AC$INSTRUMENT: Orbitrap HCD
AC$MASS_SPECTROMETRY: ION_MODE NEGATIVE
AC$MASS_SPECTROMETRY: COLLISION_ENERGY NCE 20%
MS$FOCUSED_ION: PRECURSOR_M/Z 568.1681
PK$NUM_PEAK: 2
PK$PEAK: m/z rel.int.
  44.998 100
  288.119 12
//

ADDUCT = [M+HCOO]-
NEUTRAL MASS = 523.1701
CANDIDATE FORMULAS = C14H31Cl2F4N7O5 (-0.2 ppm), C17H29N7O10S (+0.5 ppm), C28H27ClF5NO (-0.5 ppm), C18H31ClFN9O2S2 (-3.0 ppm), C27H19F2N9O (+3.5 ppm); 208 CHNOPSFCl formulas within 5 ppm
FORMULA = C28H27ClF5NO
CLASS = Benzenoids > Benzene and substituted derivatives > Diphenylmethanes
GROUPS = alcohol, tertiary amine, benzene ring, piperidine, trifluoromethyl, aryl fluoride, aryl chloride
SMILES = OC1(c2ccc(Cl)c(C(F)(F)F)c2)CCN(CCCC(c2ccc(F)cc2)c2ccc(F)cc2)CC1
NAME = Penfluridol
